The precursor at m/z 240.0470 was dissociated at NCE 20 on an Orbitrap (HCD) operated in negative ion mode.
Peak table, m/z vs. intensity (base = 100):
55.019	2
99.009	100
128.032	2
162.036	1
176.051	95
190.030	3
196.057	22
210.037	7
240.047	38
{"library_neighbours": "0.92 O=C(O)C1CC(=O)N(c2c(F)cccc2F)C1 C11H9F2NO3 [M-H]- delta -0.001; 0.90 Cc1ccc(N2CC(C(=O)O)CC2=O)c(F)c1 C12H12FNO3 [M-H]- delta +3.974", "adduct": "[M-H]-", "formula": "C11H9F2NO3", "groups": "carboxylic acid, lactam, benzene ring, aryl fluoride", "smiles": "O=C(O)C1CC(=O)N(c2ccc(F)cc2F)C1", "name": "1-(2,4-difluorophenyl)-5-oxopyrrolidine-3-carboxylic acid"}
